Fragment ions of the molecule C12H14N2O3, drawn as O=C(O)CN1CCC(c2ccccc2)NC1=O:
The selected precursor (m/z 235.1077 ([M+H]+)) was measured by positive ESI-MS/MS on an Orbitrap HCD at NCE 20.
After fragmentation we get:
- S (>30%): 146.0965 189.1023
- M (5-30%): 85.0396 88.0393 119.0856 217.0973 235.1078
- W (<5%): 44.0495 91.0543 117.0700
